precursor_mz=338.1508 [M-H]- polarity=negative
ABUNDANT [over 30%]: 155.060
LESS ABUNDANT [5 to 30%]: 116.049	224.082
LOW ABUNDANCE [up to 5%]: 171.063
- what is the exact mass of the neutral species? 339.1583
- Formula: C19H21N3O3
- Unsaturation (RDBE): 11
- Structure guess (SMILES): N#CCn1c(C(=O)NC2CC(O)C23CCOCC3)cc2ccccc21
- Instrument: Bruker timsTOF Pro 2
- Energy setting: 40 eV
- CCS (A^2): 194.9
